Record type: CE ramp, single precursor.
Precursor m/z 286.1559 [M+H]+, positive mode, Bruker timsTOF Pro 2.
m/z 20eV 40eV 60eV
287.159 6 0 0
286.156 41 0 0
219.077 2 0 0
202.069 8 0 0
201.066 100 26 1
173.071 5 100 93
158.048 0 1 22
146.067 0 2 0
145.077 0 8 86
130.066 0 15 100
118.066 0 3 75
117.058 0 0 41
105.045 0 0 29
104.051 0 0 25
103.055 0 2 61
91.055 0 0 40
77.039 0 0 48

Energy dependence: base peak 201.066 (C11H9N2O2+) at low CE -> 130.066 (C9H8N+) at high CE.
FORMULA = C16H19N3O2
SMILES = Cc1c[nH]c(=O)n1-c1cccc(C(=O)N2CCCCC2)c1
